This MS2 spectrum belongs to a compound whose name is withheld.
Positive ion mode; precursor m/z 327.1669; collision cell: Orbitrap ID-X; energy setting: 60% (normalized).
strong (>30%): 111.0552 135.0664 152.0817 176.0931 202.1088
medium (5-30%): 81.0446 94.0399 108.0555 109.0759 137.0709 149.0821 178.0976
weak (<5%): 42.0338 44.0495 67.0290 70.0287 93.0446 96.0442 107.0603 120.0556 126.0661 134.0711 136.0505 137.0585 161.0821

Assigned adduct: [M+H]+. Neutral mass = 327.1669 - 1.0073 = 326.1596 Da.
Entry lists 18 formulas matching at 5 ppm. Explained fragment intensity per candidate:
C14H22N4O5 +1.9 ppm, 74%
C15H18N8O -2.2 ppm, 100%
C12H24F2N4O2S +2.5 ppm, 32%
C17H21F3N2O -3.0 ppm, 36%
m/z 176.0931 unexplained by C14H22N4O5; explained by C15H18N8O as C8H10N5+.
Top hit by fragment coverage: C15H18N8O [-2.2 ppm, RDBE 11]
Annotated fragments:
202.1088 C10H12N5+, loss of C5H7N3O
178.0976 C9H12N3O+, loss of C6H7N5
176.0931 C8H10N5+, loss of C7H9N3O
152.0817 C7H10N3O+, loss of C8H9N5
149.0821 C7H9N4+, loss of C8H10N4O
137.0709 C7H9N2O+, loss of C8H10N6
135.0664 C6H7N4+, loss of C9H12N4O
111.0552 C5H7N2O+, loss of C10H12N6
108.0555 C5H6N3+, loss of C10H13N5O
Note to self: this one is COc1cc(N2CCN(c3nccn4c(C)nnc34)CC2)ncn1, C15H18N8O.
